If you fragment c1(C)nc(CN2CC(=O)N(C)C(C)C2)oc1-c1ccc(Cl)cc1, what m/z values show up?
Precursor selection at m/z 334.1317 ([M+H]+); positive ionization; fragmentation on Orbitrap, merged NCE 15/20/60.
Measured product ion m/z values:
206.0369 100 C11H9ClNO+
137.0150 90
102.0461 12
113.1070 4 C6H13N2+
